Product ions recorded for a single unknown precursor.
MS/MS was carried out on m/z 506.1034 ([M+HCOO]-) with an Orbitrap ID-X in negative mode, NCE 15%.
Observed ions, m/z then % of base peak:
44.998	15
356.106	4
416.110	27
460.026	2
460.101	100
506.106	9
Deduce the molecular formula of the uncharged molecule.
C21H20FN3O6S
Structure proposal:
Cc1oc(=O)oc1CN1CCN(c2cc3c(cc2F)c(=O)c(C(=O)O)c2n3C(C)S2)CC1
Proper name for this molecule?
Prulifloxacin
